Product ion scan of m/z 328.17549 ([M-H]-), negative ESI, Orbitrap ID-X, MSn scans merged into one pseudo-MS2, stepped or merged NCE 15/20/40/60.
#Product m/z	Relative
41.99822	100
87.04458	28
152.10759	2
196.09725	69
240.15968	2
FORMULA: C16H27NO6
PRECURSOR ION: C16H26NO6-
CLASS: Amino acids, peptides, and analogues
GROUPS: carboxylic acid; ester; carbamate
SMILES: CC(OC(=O)NCC1(CC(=O)O)CCCCC1)OC(=O)C(C)C
NAME: Gabapentin enacarbil
